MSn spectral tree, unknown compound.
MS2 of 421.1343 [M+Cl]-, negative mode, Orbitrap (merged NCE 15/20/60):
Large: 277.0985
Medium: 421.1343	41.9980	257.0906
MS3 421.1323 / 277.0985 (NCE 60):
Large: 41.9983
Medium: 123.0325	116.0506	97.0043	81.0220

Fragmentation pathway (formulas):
C21H23ClFN2O4-, minus C4H10ClFO2 gives C17H13N2O2-
Deduce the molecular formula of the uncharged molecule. C21H23FN2O4
Structure, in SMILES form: O(Cc1ccccc1)C(=O)NC(Cc1ccccc1)C(=O)NC(C)C(=O)CF
